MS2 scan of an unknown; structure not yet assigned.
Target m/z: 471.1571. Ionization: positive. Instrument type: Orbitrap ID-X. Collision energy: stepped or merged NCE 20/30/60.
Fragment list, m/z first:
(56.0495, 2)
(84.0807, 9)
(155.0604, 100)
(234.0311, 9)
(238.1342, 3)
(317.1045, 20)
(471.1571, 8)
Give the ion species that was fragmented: [M+H]+. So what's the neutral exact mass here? 470.1501. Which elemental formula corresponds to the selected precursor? C23H22F3N6S+. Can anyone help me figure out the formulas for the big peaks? 317.1045 C13H16F3N4S+; 234.0311 C8H7F3N3S+; 155.0604 C10H7N2+; 84.0807 C5H10N+. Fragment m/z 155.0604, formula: C10H7N2+. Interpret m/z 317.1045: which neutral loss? C10H6N2. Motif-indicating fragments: 84.0807 = tetrahydropyridinium (piperidine type). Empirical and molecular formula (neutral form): C23H21F3N6S. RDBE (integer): 15. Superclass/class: Organoheterocyclic compounds / Thienopyrimidines. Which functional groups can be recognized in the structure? tertiary amine; nitrile; benzene ring; indole; piperidine; thiophene; pyrimidine. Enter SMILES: N#Cc1cc2cc(CN3CCC(Nc4ncnc5sc(CC(F)(F)F)cc45)CC3)ccc2[nH]1.
